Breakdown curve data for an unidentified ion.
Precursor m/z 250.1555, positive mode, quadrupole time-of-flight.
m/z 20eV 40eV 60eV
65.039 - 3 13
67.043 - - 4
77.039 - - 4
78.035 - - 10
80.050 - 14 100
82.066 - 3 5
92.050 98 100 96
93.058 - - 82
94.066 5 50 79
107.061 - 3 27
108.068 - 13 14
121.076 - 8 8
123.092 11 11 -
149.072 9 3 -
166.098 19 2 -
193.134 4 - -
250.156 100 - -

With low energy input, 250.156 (C13H20N3O2+) is the prominent product ion; with high energy input, 80.050 (C5H6N+) is.
Precursor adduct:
[M+H]+
Assigned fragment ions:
166.098 C8H12N3O+; 123.092 C7H11N2+; 108.068 C6H8N2+; 107.061 C6H7N2+; 94.066 C6H8N+; 93.058 C6H7N+; 92.050 C6H6N+; 80.050 C5H6N+
What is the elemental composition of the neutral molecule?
C13H19N3O2
Compound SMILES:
CN(Cc1cccnc1)C(=O)NC1CCOCC1
